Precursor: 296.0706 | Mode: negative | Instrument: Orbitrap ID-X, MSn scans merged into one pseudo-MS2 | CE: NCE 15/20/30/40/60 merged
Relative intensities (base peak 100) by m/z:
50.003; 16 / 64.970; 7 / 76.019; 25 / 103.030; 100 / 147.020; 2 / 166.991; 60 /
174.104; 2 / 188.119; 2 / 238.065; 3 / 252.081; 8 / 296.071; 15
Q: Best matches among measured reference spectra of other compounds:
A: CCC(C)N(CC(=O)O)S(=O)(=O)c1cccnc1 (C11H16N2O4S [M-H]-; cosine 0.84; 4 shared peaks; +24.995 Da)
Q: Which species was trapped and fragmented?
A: [M-H]-
Q: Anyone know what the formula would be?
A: C12H15N3O4S
Q: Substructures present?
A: carboxylic acid; nitrile; sulfonamide; pyridine
Q: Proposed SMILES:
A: CC(C)CN(CC(=O)O)S(=O)(=O)c1cncc(C#N)c1
